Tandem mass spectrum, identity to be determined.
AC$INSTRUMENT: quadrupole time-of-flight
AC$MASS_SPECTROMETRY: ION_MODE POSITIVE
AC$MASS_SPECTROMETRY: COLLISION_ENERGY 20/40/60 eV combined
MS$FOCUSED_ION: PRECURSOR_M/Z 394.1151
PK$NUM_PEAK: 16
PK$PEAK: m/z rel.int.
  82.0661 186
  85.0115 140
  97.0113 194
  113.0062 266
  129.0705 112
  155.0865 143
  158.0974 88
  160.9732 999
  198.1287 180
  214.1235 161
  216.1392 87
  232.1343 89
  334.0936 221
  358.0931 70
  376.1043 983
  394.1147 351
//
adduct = [M+H]+
neutral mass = 393.1069
precursor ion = C19H24NO4S2+
fragments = 376.1043 C19H22NO3S2+; 334.0936 C17H20NO2S2+; 160.9732 C5H5O2S2+; 97.0113 C5H5S+; 82.0661 C5H8N+
neutral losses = H2O (water) to 376.1043; C2H4O2 (acetic acid) to 334.0936
formula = C19H23NO4S2
rdbe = 9
groups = carboxylic acid, sulfonamide, benzene ring, piperidine, thiophene
smiles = Cc1ccsc1S(=O)(=O)N1CCC(C(CC(=O)O)c2ccccc2)CC1
